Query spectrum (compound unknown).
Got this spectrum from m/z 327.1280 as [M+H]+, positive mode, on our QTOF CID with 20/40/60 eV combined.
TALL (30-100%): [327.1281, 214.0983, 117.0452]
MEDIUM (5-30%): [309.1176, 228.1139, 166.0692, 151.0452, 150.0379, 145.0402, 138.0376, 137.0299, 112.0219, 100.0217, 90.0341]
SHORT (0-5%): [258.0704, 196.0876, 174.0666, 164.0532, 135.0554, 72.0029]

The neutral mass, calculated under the [M+H]+ assumption, is 327.1280 - 1.0073 = 326.1207 Da.
The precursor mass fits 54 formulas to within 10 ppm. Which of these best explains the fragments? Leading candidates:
C14H19FN4O2S -1.7 ppm, 97%
C17H18N4OS +1.8 ppm, 100%
C15H23N2O2PS -3.3 ppm, 99%
C16H23ClN2OS -3.8 ppm, 84%
Record: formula C17H18N4OS; mass accuracy +1.8 ppm; RDBE 11; chosen by fragment support.
MS2 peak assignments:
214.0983 C12H12N3O+, loss of C5H7NS
166.0692 C9H12NS+, loss of C8H7N3O
145.0402 C8H5N2O+, loss of C9H14N2S
138.0376 C7H8NS+, loss of C10H11N3O
117.0452 C7H5N2+, loss of C10H14N2OS
112.0219 C5H6NS+, loss of C12H13N3O
90.0341 C6H4N+, loss of C11H15N3OS
Note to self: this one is Cc1csc(C2CCCCN2C(=O)c2ccc(C#N)c(C)n2)n1, C17H18N4OS.
Note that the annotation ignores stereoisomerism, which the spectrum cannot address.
